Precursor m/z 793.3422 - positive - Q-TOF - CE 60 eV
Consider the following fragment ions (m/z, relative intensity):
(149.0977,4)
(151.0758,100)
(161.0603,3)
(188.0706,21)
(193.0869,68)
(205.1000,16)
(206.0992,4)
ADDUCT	[2M+H]+
FORMULA	C22H24N2O5
FRAGMENTS	193.0869 C11H13O3+, 188.0706 C11H10NO2+, 151.0758 C9H11O2+
NAME	methyl 3-[(1-acetyl-2,3-dihydro-1H-indol-5-yl)formamido]-3-(4-methoxyphenyl)propanoate
SMILES	COC(=O)CC(NC(=O)c1ccc2c(c1)CCN2C(C)=O)c1ccc(OC)cc1
